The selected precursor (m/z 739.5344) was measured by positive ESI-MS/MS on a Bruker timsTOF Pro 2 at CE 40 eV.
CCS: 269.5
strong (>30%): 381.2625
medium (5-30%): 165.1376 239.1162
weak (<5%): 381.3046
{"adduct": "[2M+Na]+", "formula": "C21H34N4O", "precursor_ion": "C42H68N8NaO2+", "fragments": "381.2625 C21H34N4NaO+, 239.1162 C13H16N2NaO+, 165.1376 C10H17N2+", "smiles": "CC1CC(N(C)C(=O)NCC2CCCN2Cc2ccccc2)CCN1C", "name": "3-[(1-benzylpyrrolidin-2-yl)methyl]-1-(1,2-dimethylpiperidin-4-yl)-1-methylurea"}
